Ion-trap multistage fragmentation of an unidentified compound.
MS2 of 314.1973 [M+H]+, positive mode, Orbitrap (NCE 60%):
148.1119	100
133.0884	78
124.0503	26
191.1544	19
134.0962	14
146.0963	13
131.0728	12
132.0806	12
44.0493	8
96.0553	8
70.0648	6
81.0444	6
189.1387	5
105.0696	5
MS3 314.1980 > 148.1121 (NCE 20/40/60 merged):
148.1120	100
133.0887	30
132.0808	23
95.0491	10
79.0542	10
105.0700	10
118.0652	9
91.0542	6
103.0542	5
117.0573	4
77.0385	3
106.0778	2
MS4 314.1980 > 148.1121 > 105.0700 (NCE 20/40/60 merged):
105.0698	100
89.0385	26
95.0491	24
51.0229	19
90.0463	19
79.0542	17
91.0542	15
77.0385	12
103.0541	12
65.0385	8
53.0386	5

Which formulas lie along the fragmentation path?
C17H24N5O+ -(C7H10N4O)-> C10H14N+ -(C2H5N)-> C8H9+
Elemental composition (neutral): C17H23N5O. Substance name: 4-(2,3-dimethylphenyl)-N-(1-methyl-1H-pyrazol-4-yl)piperazine-1-carboxamide. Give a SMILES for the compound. Cc1cccc(N2CCN(C(=O)Nc3cnn(C)c3)CC2)c1C.
